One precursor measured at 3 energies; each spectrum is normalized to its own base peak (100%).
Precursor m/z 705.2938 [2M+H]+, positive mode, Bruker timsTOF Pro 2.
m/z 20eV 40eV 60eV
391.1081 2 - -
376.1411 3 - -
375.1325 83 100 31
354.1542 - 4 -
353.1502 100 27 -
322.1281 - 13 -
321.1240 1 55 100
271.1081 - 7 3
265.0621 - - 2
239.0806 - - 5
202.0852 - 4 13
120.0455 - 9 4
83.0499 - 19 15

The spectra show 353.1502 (C20H21N2O4+) as the strongest signal at low energy, with 321.1240 (C19H17N2O3+) taking its place at high energy.
Formula	C20H20N2O4
Name	methyl 3-[3-(2-methylcyclopropaneamido)benzamido]benzoate
Smiles	COC(=O)c1cccc(NC(=O)c2cccc(NC(=O)C3CC3C)c2)c1
